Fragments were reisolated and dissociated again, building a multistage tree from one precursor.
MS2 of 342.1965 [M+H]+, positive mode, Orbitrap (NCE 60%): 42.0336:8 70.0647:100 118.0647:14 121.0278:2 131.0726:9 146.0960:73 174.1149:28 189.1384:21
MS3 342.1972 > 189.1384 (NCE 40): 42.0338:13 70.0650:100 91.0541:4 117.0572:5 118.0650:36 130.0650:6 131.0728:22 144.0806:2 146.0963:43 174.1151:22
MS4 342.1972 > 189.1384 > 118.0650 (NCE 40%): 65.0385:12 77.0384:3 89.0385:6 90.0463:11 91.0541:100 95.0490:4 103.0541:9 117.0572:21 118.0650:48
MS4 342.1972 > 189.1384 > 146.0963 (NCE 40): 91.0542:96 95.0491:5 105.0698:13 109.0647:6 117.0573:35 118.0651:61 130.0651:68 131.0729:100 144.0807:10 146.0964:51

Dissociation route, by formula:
C20H25FN3O+ -(C8H8FNO)-> C12H17N2+ -(C4H9N)-> C8H8N+
C20H25FN3O+ -(C8H8FNO)-> C12H17N2+ -(C2H5N)-> C10H12N+
Q: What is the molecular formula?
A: C20H24FN3O
Q: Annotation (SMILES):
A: Cc1ccccc1N1CCN(CCC(=O)Nc2ccc(F)cc2)CC1
